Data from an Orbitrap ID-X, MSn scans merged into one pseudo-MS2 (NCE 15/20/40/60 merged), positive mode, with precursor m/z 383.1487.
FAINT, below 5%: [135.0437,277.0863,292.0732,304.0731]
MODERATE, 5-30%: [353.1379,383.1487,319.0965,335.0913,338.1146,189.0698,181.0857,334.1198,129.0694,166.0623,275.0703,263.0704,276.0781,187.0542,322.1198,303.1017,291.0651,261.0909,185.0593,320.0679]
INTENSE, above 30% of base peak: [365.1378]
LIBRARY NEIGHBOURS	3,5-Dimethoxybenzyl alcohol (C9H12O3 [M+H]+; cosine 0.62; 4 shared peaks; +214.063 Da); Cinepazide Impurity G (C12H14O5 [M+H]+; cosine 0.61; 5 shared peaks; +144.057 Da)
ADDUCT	[M+H-2H2O]+
NEUTRAL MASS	418.1628
FORMULA	C22H26O8
NEUTRAL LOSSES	H2O (water) to 365.1378, CH2O (formaldehyde) to 353.1379
CLASS	Aryltetralin lignans
GROUPS	alcohol, methoxy, benzene ring
SMILES	COc1cc(C2c3cc4c(cc3C(O)C(CO)C2CO)OCO4)cc(OC)c1OC
NAME	Picropodophyllol
